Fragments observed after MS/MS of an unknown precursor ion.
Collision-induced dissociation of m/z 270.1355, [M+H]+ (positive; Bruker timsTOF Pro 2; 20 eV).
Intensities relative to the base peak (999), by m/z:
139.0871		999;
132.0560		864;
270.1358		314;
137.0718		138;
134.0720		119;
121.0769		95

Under [M+H]+, neutral M equals 270.1355 - 1.0073 = 269.1282 Da.
Note: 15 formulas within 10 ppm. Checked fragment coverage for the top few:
C14H15N5O +2.1 ppm, 100%
C11H16FN5O2 -2.2 ppm, 100%
C12H20N3O2P -4.1 ppm, 100%
C13H20ClN3O -4.7 ppm, 61%
Tied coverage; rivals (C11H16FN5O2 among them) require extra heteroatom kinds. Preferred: C14H15N5O, +2.1 ppm, RDBE 10.
Taking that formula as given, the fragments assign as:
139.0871 C7H11N2O+, loss of C7H5N3
137.0718 C7H9N2O+, loss of C7H7N3
134.0720 C7H8N3+, loss of C7H8N2O
132.0560 C7H6N3+, loss of C7H10N2O
121.0769 C7H9N2+, loss of C7H7N3O
Substructures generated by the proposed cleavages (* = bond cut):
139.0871 *C1CCOC1c1cn[nH]c1
137.0718 *C1CCOC1c1cn[nH]c1
134.0720 *CNc1cnccc1C#N
132.0560 *CNc1cnccc1C#N
So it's [nH]1cc(C2OCCC2CNc2cnccc2C#N)cn1, which fits C14H15N5O.
